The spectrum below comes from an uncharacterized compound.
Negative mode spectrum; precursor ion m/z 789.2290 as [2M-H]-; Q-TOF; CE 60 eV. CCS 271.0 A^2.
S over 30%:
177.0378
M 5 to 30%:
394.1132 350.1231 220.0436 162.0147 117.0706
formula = C22H21NO4S
smiles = COc1ccc2sc(C(=O)N3CC(C(=O)O)C(c4ccccc4)C3)c(C)c2c1
